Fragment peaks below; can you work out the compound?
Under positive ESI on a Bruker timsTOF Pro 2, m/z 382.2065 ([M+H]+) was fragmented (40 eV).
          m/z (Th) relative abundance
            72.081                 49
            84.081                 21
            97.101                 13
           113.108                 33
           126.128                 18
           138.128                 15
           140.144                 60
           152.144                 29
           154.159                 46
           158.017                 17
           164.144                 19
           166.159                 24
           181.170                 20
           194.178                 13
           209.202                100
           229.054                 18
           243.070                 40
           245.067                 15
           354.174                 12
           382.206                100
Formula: C20H29ClFN3O. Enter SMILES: O=C(CN1CCCN(CC2CCCCC2)CC1)Nc1cc(Cl)ccc1F.
